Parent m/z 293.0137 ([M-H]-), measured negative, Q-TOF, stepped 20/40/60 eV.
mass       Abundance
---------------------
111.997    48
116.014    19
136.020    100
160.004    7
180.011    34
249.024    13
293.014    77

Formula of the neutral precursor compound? C13H8ClFN2O3. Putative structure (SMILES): O=C(O)c1cc(NC(=O)c2ccncc2Cl)ccc1F.
